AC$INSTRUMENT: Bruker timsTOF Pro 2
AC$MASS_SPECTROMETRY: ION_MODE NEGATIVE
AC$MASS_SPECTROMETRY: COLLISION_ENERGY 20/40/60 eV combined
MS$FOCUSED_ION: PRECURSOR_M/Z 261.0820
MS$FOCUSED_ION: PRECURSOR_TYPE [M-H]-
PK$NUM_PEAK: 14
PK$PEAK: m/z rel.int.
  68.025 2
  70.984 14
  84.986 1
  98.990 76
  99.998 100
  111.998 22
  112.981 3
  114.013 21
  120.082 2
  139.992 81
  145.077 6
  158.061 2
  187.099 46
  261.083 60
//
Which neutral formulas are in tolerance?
C12H14N4OS (+1.7 ppm), C9H12F6N2 (-4.5 ppm), C8H14N4O6 (-7.9 ppm); 23 CHNOPSFCl formulas within 10 ppm
Write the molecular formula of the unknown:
C12H14N4OS
RDB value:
8
What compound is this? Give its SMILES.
Cc1ccc(C)c(NC(=O)CSc2nnc[nH]2)c1
What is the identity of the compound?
N-(2,5-dimethylphenyl)-2-(4H-1,2,4-triazol-3-ylsulfanyl)acetamide
